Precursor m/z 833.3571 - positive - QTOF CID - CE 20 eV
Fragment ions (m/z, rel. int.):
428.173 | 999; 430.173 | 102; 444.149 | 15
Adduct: [2M+Na]+
Formula: C19H27N5O3S
